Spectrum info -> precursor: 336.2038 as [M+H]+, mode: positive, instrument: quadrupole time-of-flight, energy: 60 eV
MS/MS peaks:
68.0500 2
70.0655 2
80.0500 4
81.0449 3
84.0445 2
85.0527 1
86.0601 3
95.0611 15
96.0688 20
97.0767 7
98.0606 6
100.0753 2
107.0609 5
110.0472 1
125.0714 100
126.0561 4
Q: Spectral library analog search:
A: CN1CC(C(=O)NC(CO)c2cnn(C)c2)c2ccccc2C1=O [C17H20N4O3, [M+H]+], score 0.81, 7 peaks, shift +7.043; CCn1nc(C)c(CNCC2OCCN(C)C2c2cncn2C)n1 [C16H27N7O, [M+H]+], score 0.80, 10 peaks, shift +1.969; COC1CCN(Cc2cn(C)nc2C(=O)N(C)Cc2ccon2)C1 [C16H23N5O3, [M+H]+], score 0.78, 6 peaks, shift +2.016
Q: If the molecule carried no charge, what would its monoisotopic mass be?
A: 335.1957
Q: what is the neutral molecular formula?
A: C16H25N5O3
Q: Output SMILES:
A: C1(CNCc2cc(COC)on2)OCCN(C)C1c1ccnn1C
